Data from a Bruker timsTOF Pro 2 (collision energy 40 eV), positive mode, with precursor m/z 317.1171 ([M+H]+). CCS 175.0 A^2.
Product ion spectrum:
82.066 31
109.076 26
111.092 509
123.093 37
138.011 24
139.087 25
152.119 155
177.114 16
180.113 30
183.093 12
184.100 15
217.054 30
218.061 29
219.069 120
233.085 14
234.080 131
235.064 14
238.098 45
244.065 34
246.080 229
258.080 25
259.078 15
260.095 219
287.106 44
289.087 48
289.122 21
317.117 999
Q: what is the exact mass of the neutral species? 316.1091
PRECURSOR_FORMULA: C16H18ClN4O+
What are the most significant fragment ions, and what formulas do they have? 289.087 C14H14ClN4O+; 260.095 C14H15ClN3+; 246.080 C13H13ClN3+; 234.080 C12H13ClN3+; 219.069 C12H12ClN2+
Interpret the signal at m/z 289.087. C14H14ClN4O+
Losses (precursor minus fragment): C2H4 (ethylene) to 289.087
Determine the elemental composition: C16H17ClN4O
double_bond_equivalents: 10
Which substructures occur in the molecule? lactam, aniline nitrogen, benzene ring, piperazine, pyrimidine, aryl chloride
Give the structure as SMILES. Cc1nc(-c2ccccc2Cl)nc(N2CCNC(=O)C2)c1C
